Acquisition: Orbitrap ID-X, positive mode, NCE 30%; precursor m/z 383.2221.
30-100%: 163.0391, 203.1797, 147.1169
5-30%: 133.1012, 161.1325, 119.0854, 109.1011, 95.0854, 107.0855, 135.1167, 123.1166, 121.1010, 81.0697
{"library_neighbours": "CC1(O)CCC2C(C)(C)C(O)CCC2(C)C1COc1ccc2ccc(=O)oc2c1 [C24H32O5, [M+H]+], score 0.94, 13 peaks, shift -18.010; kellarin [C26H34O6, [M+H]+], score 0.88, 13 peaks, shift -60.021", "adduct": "[M+H]+", "neutral_mass": "382.2144", "formula": "C24H30O4", "fragments": "203.1797 C15H23+; 163.0391 C9H7O3+; 147.1169 C11H15+", "rdbe": "10", "class": "Phenylpropanoids and polyketides > Coumarins and derivatives", "groups": "alcohol; benzene ring", "smiles": "C=C1CCC2C(C)(C)C(O)CCC2(C)C1COc1ccc2ccc(=O)oc2c1", "name": "Gummosin", "main_genus": "Ferula"}
